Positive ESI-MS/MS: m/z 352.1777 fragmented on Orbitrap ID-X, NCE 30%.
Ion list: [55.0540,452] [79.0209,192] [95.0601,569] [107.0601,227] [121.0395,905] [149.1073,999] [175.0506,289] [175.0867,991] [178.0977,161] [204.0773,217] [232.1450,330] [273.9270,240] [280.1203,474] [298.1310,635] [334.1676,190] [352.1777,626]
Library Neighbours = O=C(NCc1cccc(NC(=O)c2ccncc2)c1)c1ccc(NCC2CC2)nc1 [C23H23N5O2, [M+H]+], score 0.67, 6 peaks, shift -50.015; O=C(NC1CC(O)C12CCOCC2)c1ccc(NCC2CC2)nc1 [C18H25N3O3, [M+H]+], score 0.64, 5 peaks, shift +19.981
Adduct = [M+H]+
Neutral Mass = 351.1695
Formula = C19H21N5O2
Fragments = 298.1310 C15H16N5O2+; 175.0867 C10H11N2O+; 149.1073 C9H13N2+; 121.0395 C6H5N2O+; 95.0601 C5H7N2+
Groups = amide; pyridine; furan; pyrazole
Smiles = Cc1ccc(-c2[nH]nc(NC(=O)c3ccc(NCC4CC4)nc3)c2C)o1
